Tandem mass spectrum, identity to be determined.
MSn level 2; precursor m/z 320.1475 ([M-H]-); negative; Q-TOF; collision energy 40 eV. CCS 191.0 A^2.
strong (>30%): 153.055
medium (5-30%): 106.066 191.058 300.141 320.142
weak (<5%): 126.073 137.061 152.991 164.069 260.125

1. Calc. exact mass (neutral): 321.1552
2. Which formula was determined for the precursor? C15H21F3NO3-
3. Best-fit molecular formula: C15H22F3NO3
4. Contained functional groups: carboxylic acid, amide, trifluoromethyl
5. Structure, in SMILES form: O=C(O)C1CCC(C(=O)N(CC2CCC2)CC(F)(F)F)CC1
